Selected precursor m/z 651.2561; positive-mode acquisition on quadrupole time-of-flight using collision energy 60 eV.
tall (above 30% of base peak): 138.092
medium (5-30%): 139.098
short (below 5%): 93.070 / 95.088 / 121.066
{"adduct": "[2M+H]+", "formula": "C15H17F2N3O3", "groups": "amide; lactam; pyridine", "smiles": "O=C1CC2(NC(=O)c3ccc(OC(F)F)nc3)CCCCC2N1"}
